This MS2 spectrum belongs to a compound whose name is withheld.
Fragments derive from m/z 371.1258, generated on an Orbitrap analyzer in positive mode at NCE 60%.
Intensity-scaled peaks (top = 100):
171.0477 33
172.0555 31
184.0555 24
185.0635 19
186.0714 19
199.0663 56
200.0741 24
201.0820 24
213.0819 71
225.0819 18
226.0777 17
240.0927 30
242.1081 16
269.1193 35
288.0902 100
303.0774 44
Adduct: [M+H]+
Formula: C17H15FN6O3
Smiles: Cn1nnc(-c2ccc(-c3ccc(N4CC(CO)OC4=O)cc3F)cn2)n1
Name: Tedizolid
